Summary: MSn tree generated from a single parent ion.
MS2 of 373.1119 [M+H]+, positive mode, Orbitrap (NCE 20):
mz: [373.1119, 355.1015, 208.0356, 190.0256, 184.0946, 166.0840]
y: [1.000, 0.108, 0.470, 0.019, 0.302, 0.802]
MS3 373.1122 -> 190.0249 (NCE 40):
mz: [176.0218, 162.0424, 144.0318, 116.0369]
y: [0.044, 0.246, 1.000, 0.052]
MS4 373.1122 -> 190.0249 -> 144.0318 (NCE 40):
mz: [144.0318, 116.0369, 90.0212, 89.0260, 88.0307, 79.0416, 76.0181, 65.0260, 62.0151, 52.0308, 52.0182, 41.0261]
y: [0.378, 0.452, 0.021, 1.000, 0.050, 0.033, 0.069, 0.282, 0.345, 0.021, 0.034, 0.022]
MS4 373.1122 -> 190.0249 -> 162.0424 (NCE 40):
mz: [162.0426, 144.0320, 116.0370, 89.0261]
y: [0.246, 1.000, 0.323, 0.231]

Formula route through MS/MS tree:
C15H16F3N4O4+ -(C7H12F3NO)-> C8H4N3O3+ -(NO2)-> C8H4N2O+
Question: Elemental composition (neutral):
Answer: C15H15F3N4O4
Question: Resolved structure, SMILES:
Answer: C(O)C1CN(C(=O)c2n[nH]c3ccc([N+](=O)[O-])cc23)CCC1C(F)(F)F
